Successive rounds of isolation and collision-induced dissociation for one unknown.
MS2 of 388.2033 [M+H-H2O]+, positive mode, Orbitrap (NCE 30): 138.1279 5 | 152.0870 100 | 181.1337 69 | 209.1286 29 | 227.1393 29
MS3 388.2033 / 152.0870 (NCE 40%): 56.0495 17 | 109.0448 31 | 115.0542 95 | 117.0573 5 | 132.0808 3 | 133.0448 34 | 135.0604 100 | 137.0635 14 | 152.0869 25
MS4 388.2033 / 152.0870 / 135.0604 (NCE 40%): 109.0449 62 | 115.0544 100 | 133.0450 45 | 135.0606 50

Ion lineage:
C21H27FN3O3+, minus C12H16N2O3 gives C9H11FN+, minus H3N gives C9H8F+
From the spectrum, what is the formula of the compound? C21H28FN3O4
What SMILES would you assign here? c1cc(F)ccc1C(O)C(C)NC(=O)CN1C(=O)NC2(CC(C)CC(C)C2)C1=O
